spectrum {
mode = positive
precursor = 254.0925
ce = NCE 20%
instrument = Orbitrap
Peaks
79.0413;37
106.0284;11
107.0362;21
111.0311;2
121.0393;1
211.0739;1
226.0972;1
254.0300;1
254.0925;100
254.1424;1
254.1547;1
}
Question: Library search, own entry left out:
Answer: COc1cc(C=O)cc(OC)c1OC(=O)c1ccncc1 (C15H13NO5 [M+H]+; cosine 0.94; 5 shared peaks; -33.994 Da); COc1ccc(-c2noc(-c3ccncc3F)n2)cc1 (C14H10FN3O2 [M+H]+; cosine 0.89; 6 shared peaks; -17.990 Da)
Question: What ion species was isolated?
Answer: [M+H]+
Question: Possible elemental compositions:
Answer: C14H11N3O2 (+0.4 ppm), C11H15ClF3N (+2.8 ppm), C8H17Cl2N5 (-3.5 ppm); 8 CHNOPSFCl formulas within 5 ppm
Question: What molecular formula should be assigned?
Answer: C14H11N3O2
Question: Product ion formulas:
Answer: 79.0413 C5H5N+
Question: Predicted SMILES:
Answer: COc1ccccc1-c1noc(-c2ccncc2)n1
Question: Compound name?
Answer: 4-[3-(2-methoxyphenyl)-1,2,4-oxadiazol-5-yl]pyridine
